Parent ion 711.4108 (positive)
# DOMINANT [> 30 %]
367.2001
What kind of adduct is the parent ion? [2M+Na]+. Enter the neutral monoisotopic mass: 344.2100. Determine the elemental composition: C20H28N2O3. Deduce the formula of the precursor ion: C40H56N4NaO6+. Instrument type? Bruker timsTOF Pro 2. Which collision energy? 60 eV. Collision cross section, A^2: 267.0.
